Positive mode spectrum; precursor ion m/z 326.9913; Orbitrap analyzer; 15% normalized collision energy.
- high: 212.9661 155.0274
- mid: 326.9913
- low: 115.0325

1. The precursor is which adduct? [M+H]+
2. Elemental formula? C11H11BrN4OS
3. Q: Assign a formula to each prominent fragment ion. 212.9661 C7H6BrN2O+; 155.0274 C6H7N2OS+
4. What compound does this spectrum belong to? N-(5-bromopyridin-2-yl)-2-[(1-methyl-1H-imidazol-2-yl)sulfanyl]acetamide
5. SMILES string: Cn1ccnc1SCC(=O)Nc1ccc(Br)cn1
